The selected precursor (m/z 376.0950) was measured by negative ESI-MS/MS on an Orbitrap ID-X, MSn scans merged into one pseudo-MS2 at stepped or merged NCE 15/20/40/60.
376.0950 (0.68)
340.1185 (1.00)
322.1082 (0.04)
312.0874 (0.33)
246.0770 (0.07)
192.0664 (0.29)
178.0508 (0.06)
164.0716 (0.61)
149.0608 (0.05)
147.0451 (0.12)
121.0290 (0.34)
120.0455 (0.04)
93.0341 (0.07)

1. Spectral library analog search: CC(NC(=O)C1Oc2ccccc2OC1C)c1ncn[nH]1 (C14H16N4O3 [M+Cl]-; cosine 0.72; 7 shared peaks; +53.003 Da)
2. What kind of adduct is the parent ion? [M+Cl]-
3. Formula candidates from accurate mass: C12H22ClF2N5S (+1.0 ppm), C19H19NO5 (-2.1 ppm), C15H15F4N5 (-2.2 ppm), C13H24ClNO7 (+4.3 ppm), C13H25Cl2N3O3 (-5.0 ppm); 31 CHNOPSFCl formulas within 5 ppm
4. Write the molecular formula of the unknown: C19H19NO5
5. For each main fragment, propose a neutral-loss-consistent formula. 340.1185 C19H18NO5-; 312.0874 C17H14NO5-; 192.0664 C10H10NO3-; 164.0716 C9H10NO2-; 121.0290 C7H5O2-
6. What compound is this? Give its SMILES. COC(=O)c1ccc(C(=O)NCC2(O)CCOc3ccccc32)cc1
